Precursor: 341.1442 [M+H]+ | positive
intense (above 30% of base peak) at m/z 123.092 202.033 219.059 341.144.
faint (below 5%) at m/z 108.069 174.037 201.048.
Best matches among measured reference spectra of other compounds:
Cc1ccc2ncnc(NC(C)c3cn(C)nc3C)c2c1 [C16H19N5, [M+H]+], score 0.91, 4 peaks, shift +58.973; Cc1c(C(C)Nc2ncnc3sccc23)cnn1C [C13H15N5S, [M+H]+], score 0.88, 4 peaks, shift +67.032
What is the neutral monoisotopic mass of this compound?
340.1358
Formula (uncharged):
C18H20N4OS
Which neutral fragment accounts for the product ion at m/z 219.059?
C7H10N2
How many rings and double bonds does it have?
11
Candidate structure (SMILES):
Cc1nc(-c2ccc(C(=O)NC(c3ncc[nH]3)C(C)C)cc2)cs1
MS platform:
Bruker timsTOF Pro 2
Collision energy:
20 eV
CCS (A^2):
191.2
